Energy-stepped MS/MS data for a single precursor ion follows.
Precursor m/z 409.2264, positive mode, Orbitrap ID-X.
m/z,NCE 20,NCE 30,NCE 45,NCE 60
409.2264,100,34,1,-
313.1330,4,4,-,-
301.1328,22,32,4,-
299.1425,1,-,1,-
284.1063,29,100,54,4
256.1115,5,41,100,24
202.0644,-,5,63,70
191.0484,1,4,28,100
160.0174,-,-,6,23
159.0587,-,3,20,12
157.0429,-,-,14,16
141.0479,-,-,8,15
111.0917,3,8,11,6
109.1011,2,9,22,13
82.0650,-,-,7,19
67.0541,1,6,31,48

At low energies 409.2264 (C20H33N4O3S+) dominates the spectrum; 191.0484 (C6H11N2O3S+) does so at high energies.
{"adduct": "[M+H]+", "fragments": "301.1328 C12H21N4O3S+; 284.1063 C12H18N3O3S+; 256.1115 C11H18N3O2S+; 202.0644 C7H12N3O2S+; 191.0484 C6H11N2O3S+; 160.0174 C4H6N3O2S+; 159.0587 C6H11N2OS+; 157.0429 C6H9N2OS+", "formula": "C20H32N4O3S", "smiles": "C(CC1=CCCCC1)NC(=O)C1CCN(S(=O)(=O)c2cn(C(C)C)cn2)CC1", "name": "N-[2-(CYCLOHEX-1-EN-1-YL)ETHYL]-1-{[1-(PROPAN-2-YL)-1H-IMIDAZOL-4-YL]SULFONYL}PIPERIDINE-4-CARBOXAMIDE"}
